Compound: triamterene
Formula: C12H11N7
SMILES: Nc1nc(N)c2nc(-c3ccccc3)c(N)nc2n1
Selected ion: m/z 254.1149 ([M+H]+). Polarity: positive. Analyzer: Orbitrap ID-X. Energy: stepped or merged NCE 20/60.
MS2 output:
dominant (above 30% of base peak) | 254.1150 [C12H12N7+]
intermediate (5-30%) | 237.0887 [C12H9N6+] 104.0495 195.0667 168.0558 143.0605 210.0778
minor (below 5%) | 212.0934 116.0496
